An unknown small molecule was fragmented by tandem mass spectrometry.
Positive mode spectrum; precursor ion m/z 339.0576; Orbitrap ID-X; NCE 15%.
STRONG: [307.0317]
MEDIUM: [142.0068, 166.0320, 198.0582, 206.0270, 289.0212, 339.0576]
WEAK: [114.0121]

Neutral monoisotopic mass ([M+H]+): 339.0576 - 1.0073 = 338.0503 Da
We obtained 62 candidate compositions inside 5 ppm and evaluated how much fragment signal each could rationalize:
C12H16ClFN2O4S 0.0 ppm, 96%
C11H16FN2O5PS +0.5 ppm, 100%
C13H14N4O3S2 -1.2 ppm, 100%
C10H12F2N4O5S +2.0 ppm, 100%
Parsimony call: C13H14N4O3S2 (-1.2 ppm, RDBE 9) beats C10H12F2N4O5S, which covers the fragments equally but needs more heteroatom kinds.
Fragment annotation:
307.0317 C12H11N4O2S2+, loss of methanol (CH4O)
289.0212 C12H9N4OS2+, loss of CH6O2
206.0270 C10H8NO2S+, loss of C3H7N3OS
198.0582 C9H12NO2S+, loss of C4H3N3OS
166.0320 C8H8NOS+, loss of C5H7N3O2S
142.0068 C4H4N3OS+, loss of C9H11NO2S
Fragment-to-structure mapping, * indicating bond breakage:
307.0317 *C(=O)c1c(NC(=O)CSc2ncn[nH]2)sc2c1CCC2
206.0270 *CC(=O)Nc1sc2c(c1C(*)=O)CCC2
198.0582 *Nc1sc2c(c1C(=O)OC)CCC2
142.0068 *C(=O)CSc1ncn[nH]1
The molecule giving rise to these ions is COC(=O)c1c(NC(=O)CSc2ncn[nH]2)sc2c1CCC2 (C13H14N4O3S2).
